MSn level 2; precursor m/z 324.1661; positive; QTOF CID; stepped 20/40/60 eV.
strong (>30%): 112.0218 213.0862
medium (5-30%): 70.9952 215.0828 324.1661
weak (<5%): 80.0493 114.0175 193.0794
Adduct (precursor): [M+H]+. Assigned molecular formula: C15H22FN5S. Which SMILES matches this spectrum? N1(Cc2csc(C)n2)CC(F)CC1CN(C)Cc1cc[nH]n1.
